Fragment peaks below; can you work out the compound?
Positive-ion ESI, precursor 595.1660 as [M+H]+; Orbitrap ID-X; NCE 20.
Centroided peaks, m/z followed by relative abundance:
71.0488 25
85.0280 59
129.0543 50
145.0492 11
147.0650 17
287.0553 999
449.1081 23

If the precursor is [M+H]+, then M = 595.1660 - 1.0073 = 594.1587 Da.
Q: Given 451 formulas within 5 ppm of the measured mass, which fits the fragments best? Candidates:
C30H33Cl2FO7 0.0 ppm, 100%
C27H21F3N8O5 0.0 ppm, 100%
C27H30O15 +0.4 ppm, 100%
Equal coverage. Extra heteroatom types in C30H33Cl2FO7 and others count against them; C27H30O15 stands (+0.4 ppm, RDBE 13).
Given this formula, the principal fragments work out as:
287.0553 C15H11O6+, loss of C12H20O9
129.0543 C6H9O3+, loss of C21H22O12
85.0280 C4H5O2+, loss of C23H26O13
Hence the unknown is CC1OC(OCC2OC(Oc3c(-c4ccc(O)cc4)oc4cc(O)cc(O)c4c3=O)C(O)C(O)C2O)C(O)C(O)C1O, corresponding to C27H30O15.
NP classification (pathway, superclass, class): Shikimates and Phenylpropanoids; Flavonoids
